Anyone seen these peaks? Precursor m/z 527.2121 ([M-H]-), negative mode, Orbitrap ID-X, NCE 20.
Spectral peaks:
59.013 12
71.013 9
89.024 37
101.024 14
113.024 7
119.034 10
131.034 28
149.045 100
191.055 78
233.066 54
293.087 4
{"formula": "C25H36O12", "name": "Coreoside b", "smiles": "OCC=CC#CC#CC=CCCC(CCO)OC1OC(CO)C(O)C(O)C1OC1OCC(O)C(O)C1O"}
